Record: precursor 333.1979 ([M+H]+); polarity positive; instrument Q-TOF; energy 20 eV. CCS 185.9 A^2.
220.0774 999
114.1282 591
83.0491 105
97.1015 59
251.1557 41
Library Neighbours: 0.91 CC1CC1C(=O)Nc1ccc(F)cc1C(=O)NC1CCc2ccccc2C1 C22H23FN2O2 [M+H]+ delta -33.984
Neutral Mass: 332.1900
Candidate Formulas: C19H25FN2O2 (+1.9 ppm), C13H27F3N2O4 (-5.0 ppm), C22H24N2O (+5.3 ppm), C12H22F2N8O (+6.5 ppm), C14H23F3N6 (-9.0 ppm); 27 CHNOPSFCl formulas within 10 ppm
Formula: C19H25FN2O2
Fragments: 251.1557 C14H20FN2O+; 220.0774 C12H11FNO2+; 114.1282 C7H16N+; 97.1015 C7H13+; 83.0491 C5H7O+
Rdbe: 8
Smiles: CC1CC1C(=O)Nc1ccc(F)cc1C(=O)NC1CCCCCC1
